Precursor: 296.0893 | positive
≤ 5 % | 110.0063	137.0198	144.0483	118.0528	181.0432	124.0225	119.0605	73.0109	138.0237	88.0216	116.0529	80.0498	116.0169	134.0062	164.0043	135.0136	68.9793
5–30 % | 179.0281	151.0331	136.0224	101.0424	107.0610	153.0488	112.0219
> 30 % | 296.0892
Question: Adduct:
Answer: [M+H]+
Question: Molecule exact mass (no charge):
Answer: 295.0813
Question: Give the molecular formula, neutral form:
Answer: C13H17N3OS2
Question: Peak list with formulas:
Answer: 179.0281 C8H7N2OS+; 151.0331 C7H7N2S+; 136.0224 C7H6NS+
Question: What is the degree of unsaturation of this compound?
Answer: 7
Question: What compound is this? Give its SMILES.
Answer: Cc1nn(C)c2sc(C(=O)N3CCCSCC3)cc12
Question: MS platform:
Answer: Bruker timsTOF Pro 2
Question: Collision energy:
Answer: stepped 20/40/60 eV
Question: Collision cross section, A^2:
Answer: 171.8
